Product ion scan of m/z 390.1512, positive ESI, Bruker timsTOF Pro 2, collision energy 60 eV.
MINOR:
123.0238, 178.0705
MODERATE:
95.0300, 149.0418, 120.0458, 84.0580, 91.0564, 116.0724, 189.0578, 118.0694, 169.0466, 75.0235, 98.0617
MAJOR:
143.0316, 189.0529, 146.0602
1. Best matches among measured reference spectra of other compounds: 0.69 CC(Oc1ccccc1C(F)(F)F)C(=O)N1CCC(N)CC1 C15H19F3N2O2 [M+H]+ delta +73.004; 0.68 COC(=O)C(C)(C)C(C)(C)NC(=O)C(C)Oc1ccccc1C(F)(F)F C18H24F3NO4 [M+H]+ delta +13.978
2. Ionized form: [M+H]+
3. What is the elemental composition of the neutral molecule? C18H22F3NO5
4. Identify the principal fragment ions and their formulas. 189.0529 C9H8F3O+; 146.0602 C9H8NO+; 123.0238 C7H4FO+; 116.0724 C5H10NO2+; 98.0617 C5H8NO+; 84.0580 C5H8O+; 75.0235 C6H3+
5. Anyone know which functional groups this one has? carboxylic acid, amide, benzene ring, trifluoromethyl
6. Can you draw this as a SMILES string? CC(Oc1ccccc1C(F)(F)F)C(=O)N(CCC(=O)O)C1CCOCC1
